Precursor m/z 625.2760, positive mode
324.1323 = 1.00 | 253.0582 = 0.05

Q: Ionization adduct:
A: [2M+Na]+
Q: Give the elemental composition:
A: C16H19N3O3
Q: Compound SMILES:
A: CCOC(=O)c1[nH]c2ccccc2c1NC(=O)N1CCCC1
Q: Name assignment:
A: ethyl 3-[(pyrrolidine-1-carbonyl)amino]-1H-indole-2-carboxylate
Q: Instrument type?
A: Bruker timsTOF Pro 2
Q: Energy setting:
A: stepped 20/40/60 eV
Q: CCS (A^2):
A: 238.1
